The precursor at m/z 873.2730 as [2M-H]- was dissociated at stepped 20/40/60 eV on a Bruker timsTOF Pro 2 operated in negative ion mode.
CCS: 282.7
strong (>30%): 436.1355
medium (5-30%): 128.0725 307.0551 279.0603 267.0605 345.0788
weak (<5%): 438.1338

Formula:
C23H23N3O4S
Precursor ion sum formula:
C46H45N6O8S2-
MS2 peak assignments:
279.0603 C16H11N2OS-, 267.0605 C15H11N2OS-, 128.0725 C6H10NO2-
Which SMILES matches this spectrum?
O=C(O)C1CCN(C(=O)CSc2nc3ccccc3c(=O)n2Cc2ccccc2)CC1
